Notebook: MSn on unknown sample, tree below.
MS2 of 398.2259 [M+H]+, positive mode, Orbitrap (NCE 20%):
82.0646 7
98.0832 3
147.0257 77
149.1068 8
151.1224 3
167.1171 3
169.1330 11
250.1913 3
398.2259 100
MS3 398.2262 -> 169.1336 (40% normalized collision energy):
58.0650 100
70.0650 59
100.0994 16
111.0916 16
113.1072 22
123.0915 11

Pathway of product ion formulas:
C23H32N3OS+ -(C14H15NS)-> C9H17N2O+
Formula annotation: C23H31N3OS. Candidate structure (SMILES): CN1CCN(CC#CCOC2CCN(Cc3csc4ccccc34)CC2)CC1.
